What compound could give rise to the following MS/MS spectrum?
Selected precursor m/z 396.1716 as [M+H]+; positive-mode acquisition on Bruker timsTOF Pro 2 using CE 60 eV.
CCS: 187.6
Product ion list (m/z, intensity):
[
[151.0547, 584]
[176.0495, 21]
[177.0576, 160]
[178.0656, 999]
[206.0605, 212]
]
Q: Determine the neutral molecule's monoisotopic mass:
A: 395.1634
Q: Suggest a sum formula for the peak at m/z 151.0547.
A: C12H7+
Q: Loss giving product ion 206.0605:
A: C11H14N2O
Q: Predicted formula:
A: C25H21N3O2
Q: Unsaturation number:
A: 17
Q: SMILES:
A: c1(NC(=O)c2ccccc2-c2ccccc2C#N)ccc(N2CCCC2=O)c(C)c1
